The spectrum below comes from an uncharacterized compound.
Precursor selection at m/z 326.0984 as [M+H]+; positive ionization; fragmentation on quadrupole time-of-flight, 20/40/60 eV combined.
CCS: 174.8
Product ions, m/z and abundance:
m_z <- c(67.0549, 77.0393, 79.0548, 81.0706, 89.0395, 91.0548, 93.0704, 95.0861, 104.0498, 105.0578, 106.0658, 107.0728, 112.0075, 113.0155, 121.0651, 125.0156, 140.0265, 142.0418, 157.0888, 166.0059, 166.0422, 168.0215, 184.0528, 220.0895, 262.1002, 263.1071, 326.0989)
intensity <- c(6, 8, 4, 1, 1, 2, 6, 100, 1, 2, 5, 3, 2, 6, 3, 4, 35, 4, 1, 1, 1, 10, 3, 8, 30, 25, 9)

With [M+H]+ as the ion type, we get M = 326.0984 - 1.0073 = 325.0911.
Elemental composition C16H20ClNO2S (+2.4 ppm, RDBE 7), picked from 68 formulas within 10 ppm.
Fragments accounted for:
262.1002 C15H17ClNO+, loss of CH4OS
220.0895 C13H15ClN+, loss of C3H6O2S
168.0215 C8H7ClNO+, loss of C8H14OS
140.0265 C7H7ClN+, loss of C9H14O2S
113.0155 C6H6Cl+, loss of C10H15NO2S
95.0861 C7H11+, loss of C9H10ClNO2S
93.0704 C7H9+, loss of C9H12ClNO2S
77.0393 C6H5+, loss of C10H16ClNO2S; phenyl
67.0549 C5H7+, loss of C11H14ClNO2S
These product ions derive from CS(=O)Cc1cc(NC(=O)CC2=CCCCC2)ccc1Cl, molecular formula C16H20ClNO2S.
